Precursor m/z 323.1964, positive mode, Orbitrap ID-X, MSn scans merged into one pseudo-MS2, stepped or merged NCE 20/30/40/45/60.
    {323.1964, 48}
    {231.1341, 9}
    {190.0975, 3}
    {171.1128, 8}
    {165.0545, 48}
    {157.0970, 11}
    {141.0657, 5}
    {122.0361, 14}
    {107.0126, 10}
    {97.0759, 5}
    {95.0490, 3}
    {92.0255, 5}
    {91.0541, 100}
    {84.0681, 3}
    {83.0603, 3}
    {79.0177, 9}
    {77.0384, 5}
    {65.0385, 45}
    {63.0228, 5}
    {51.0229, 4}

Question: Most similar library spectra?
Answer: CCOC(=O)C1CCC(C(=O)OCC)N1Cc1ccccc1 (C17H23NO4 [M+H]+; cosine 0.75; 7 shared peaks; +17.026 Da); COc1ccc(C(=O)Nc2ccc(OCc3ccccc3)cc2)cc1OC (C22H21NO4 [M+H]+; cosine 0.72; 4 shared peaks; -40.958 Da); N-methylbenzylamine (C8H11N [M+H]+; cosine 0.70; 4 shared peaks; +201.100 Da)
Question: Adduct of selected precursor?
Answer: [M+H]+
Question: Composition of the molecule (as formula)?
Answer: C17H26N2O4
Question: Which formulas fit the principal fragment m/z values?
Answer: 231.1341 C10H19N2O4+, 157.0970 C7H13N2O2+, 91.0541 C7H7+, 79.0177 C5H3O+, 65.0385 C5H5+
Question: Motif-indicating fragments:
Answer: 91.0541 = benzyl/tropylium; 77.0384 = phenyl
Question: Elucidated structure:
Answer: CCOC(=O)N1CCN(CC(O)COCc2ccccc2)CC1
